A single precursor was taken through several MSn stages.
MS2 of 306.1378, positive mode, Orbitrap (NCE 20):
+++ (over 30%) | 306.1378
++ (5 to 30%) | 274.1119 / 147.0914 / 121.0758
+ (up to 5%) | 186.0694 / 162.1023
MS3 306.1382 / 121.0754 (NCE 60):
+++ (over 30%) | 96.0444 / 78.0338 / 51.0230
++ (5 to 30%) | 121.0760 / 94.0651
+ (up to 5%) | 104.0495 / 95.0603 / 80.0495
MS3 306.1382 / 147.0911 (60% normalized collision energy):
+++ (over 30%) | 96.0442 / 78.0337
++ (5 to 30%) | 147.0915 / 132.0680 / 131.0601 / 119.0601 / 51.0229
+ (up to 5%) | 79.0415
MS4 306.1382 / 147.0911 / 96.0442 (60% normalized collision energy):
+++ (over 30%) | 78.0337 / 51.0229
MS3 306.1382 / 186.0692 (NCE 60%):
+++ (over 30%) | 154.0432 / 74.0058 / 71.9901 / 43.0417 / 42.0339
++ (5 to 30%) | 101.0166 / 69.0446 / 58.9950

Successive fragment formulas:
C14H20N5OS+, minus C7H11N3OS gives C7H9N2+
C14H20N5OS+, minus C5H9N3OS gives C9H11N2+
C14H20N5OS+, minus C7H8N2 gives C7H12N3OS+
- Adduct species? [M+H]+
- What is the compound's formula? C14H19N5OS
- Inferred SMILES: COCCc1nsc(N2CCN(c3ccccn3)CC2)n1
